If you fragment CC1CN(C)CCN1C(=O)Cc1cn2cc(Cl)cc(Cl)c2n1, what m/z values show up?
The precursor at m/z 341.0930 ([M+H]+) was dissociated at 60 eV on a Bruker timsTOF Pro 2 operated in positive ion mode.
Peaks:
# LARGE, > 30 %
198.983; 172.967
# MEDIUM, 5–30 %
226.977; 145.956; 136.991; 121.028; 115.123; 72.081
